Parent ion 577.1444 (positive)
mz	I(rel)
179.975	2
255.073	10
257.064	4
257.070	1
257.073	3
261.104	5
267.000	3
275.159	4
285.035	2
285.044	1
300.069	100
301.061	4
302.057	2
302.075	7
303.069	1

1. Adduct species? [2M+Na]+
2. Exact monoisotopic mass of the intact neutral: 277.0773
3. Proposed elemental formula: C14H15NO3S
4. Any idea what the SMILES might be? COc1cccc(CNC(=O)c2ccsc2)c1OC
5. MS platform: Bruker timsTOF Pro 2
6. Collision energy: 40 eV
7. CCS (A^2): 222.7
